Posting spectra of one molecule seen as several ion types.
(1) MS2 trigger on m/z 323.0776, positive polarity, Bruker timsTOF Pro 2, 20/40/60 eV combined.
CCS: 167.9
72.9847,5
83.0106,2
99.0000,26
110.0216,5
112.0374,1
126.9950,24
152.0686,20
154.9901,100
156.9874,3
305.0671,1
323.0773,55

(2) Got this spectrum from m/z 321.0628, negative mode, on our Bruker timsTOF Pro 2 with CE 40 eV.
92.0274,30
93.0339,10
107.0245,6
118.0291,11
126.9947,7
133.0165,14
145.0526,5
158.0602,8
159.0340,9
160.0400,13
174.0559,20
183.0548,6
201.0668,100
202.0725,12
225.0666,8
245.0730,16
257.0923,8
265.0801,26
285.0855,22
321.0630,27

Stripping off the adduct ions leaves 322.0703 from 323.0776 as [M+H]+, 322.0701 from 321.0628 as [M-H]-.
1. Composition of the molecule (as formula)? C13H14ClF3N2O2
2. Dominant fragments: from the [M+H]+ precursor, 154.9901 C7H4ClO2+; 152.0686 C6H9F3N+; 126.9950 C6H4ClO+; 110.0216 C3H3F3N+
3. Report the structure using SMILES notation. O=C(NC1CCN(CC(F)(F)F)C1)c1cc(O)ccc1Cl
